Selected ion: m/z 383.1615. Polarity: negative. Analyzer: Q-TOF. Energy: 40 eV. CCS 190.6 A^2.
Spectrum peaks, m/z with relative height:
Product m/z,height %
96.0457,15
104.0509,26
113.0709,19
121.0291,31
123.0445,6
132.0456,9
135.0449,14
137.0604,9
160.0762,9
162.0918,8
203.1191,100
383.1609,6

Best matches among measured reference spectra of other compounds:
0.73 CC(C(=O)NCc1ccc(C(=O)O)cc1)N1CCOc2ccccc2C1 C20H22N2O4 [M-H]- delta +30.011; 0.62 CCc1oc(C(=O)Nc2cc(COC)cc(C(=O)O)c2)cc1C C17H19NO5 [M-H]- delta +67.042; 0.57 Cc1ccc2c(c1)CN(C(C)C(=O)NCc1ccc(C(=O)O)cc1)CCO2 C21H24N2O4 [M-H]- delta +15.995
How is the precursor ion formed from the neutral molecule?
[M-H]-
Formula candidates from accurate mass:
C21H24N2O5 (+0.7 ppm), C15H25N6O4P (+3.3 ppm), C21H27ClF2O2 (+5.2 ppm), C17H30ClFO6 (-7.1 ppm); 96 CHNOPSFCl formulas within 10 ppm
Which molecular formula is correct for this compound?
C21H24N2O5
Which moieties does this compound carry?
carboxylic acid; amide; methoxy; tertiary amine; benzene ring
Write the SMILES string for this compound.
COc1ccc2c(c1)OCCN(C(C)C(=O)NCc1ccc(C(=O)O)cc1)C2
What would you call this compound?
4-{[2-(8-methoxy-2,3,4,5-tetrahydro-1,4-benzoxazepin-4-yl)propanamido]methyl}benzoic acid
